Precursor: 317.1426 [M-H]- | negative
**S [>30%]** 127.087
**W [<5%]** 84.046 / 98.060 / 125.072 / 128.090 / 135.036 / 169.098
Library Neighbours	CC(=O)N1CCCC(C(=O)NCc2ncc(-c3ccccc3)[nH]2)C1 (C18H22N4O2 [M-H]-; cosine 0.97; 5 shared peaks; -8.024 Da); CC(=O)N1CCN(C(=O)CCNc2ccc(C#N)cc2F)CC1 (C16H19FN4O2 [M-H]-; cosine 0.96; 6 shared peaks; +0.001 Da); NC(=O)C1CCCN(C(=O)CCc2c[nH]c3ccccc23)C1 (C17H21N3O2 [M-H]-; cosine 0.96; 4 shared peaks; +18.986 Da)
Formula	C16H19FN4O2
Fragments	135.036 C7H4FN2-, 127.087 C6H11N2O-
Groups	amide, aniline nitrogen, nitrile, benzene ring, piperazine, aryl fluoride
Smiles	CC(=O)N1CCN(C(=O)CCNc2ccc(F)cc2C#N)CC1
Instrument	Bruker timsTOF Pro 2
Collision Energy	40 eV
Ccs	172.1
